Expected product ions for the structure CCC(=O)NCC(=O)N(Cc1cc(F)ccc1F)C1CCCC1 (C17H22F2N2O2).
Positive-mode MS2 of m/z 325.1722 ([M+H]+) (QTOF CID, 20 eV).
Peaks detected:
strong (>30%): 212.1251
medium (5-30%): 86.0601 114.0550 127.0356 144.0624 269.1460
weak (<5%): 201.0837
